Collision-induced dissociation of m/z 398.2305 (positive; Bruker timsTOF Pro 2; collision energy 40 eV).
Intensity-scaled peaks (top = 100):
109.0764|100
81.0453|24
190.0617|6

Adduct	[M+H]+
Neutral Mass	397.2226
Formula	C20H27N7O2
Fragments	190.0617 C9H8N3O2+; 109.0764 C6H9N2+; 81.0453 C4H5N2+
Groups	amide, methoxy, tertiary amine, pyridine, pyrazole
Smiles	CCn1cc(CN2CCCN(C(=O)c3cnc4c(cnn4C)c3OC)CC2)cn1
